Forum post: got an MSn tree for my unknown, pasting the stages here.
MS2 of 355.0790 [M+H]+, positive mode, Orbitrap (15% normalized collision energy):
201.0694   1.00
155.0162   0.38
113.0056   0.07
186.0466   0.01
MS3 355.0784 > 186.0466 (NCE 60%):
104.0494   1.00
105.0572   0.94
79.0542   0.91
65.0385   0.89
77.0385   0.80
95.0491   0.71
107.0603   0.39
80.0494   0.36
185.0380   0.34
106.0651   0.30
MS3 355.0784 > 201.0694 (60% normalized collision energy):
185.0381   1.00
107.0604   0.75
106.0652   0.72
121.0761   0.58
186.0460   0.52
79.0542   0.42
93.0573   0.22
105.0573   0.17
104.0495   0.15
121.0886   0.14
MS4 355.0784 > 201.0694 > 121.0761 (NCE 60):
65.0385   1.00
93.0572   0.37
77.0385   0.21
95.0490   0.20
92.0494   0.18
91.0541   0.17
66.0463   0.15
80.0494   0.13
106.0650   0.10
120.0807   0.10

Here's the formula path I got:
C15H19N2O4S2+ -(C7H6O2S)-> C8H13N2O2S+
FORMULA	C15H18N2O4S2
SMILES	CN(C)c1cccc(S(=O)(=O)NC(CC(=O)O)c2cccs2)c1
NAME	3-[3-(dimethylamino)benzenesulfonamido]-3-(thiophen-2-yl)propanoic acid
